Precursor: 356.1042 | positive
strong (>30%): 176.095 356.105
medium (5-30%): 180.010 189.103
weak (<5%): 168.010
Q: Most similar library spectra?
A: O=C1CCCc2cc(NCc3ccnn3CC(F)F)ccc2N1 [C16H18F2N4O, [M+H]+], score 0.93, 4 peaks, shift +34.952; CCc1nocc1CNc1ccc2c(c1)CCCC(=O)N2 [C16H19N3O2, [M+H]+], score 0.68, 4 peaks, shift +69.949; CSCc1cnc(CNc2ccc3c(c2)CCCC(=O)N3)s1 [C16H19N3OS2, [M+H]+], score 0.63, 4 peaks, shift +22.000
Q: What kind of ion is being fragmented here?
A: [M+H]+
Q: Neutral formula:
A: C16H16F3N3OS
Q: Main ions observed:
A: 189.103 C11H13N2O+; 180.010 C6H5F3NS+; 176.095 C10H12N2O+; 168.010 C5H5F3NS+
Q: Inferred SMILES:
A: O=C1CCCc2cc(NCc3cnc(CC(F)(F)F)s3)ccc2N1
Q: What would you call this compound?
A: 7-({[2-(2,2,2-trifluoroethyl)-1,3-thiazol-5-yl]methyl}amino)-2,3,4,5-tetrahydro-1H-1-benzazepin-2-one
Q: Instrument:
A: Bruker timsTOF Pro 2
Q: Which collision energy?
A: 20 eV
Q: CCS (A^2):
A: 205.6
